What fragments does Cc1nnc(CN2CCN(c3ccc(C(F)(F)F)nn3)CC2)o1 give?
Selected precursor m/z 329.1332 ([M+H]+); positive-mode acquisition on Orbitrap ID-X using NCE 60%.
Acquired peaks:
216.074 <1000> C9H9F3N3+
190.058 <742> C7H7F3N3+
188.043 <28> C7H5F3N3+
164.043 <25> C5H5F3N3+
82.065 <105> C5H8N+
80.049 <34> C5H6N+
56.049 <70> C3H6N+
